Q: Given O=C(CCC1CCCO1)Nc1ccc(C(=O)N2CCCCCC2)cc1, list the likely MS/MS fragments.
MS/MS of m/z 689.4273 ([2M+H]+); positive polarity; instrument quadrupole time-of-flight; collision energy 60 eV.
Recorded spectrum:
+++, above 30% of base peak: [219.150 [C13H19N2O+]]
++, 5-30%: [120.045 [C7H6NO+]	127.076 [C7H11O2+]	246.112 [C14H16NO3+]	345.218 [C20H29N2O3+]]
+, below 5%: [81.070 [C6H9+]	85.028 [C4H5O2+]	126.092 [C7H12NO+]	327.207 [C20H27N2O2+]]
CCS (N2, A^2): 270.8
